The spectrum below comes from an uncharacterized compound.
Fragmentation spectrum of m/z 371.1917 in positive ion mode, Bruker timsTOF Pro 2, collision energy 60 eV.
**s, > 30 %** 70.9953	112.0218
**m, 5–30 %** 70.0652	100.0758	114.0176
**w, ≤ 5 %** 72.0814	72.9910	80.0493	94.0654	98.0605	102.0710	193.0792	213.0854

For [M+H]+ the neutral molecule weighs 371.1917 - 1.0073 = 370.1844.
My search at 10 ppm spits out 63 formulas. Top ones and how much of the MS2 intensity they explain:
C17H27FN4O2S +1.5 ppm, 99%
C15H29F2N2O4P +3.0 ppm, 100%
C14H25F3N4O4 +4.4 ppm, 100%
The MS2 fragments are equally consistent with C17H27FN4O2S and with C14H25F3N4O4; C17H27FN4O2S is the formula (+1.5 ppm, RDBE 6).
Product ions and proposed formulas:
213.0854 C10H14FN2S+, loss of C7H14N2O2
112.0218 C5H6NS+, loss of C12H22FN3O2
100.0758 C5H10NO+, loss of C12H18FN3OS; methylene-morpholinium
80.0493 C5H6N+, loss of C12H22FN3O2S
70.0652 C4H8N+, loss of C13H20FN3O2S; pyrrolinium (proline/pyrrolidine immonium)
Assign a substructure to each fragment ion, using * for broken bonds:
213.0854 *CC1CC(F)CN1Cc1csc(C)n1
112.0218 *Cc1csc(C)n1
100.0758 *C1CN(C)CCO1
70.0652 *CCN(C)C*
Confirmed: n1c(CN2CC(F)CC2CN(C)C(=O)C2CN(C)CCO2)csc1C (C17H27FN4O2S).
